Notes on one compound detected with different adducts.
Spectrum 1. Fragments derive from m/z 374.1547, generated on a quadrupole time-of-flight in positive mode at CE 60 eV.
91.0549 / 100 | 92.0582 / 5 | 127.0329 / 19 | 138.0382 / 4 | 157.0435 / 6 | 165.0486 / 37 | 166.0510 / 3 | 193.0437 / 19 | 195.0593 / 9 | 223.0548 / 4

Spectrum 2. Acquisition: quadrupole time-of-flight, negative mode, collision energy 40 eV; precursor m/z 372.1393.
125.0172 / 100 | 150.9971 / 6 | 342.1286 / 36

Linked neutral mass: 373.1474 from 374.1547 as [M+H]+; 373.1466 from 372.1393 as [M-H]-
Formula:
C19H23N3O3S
Main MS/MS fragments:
from the [M-H]- precursor, 342.1286 C18H20N3O2S-, 150.9971 C6H3N2OS-, 125.0172 C5H5N2S-
Write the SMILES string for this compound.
c1(NC(=O)CC2CN(Cc3ccccc3)CCO2)nc2c(s1)COCC2
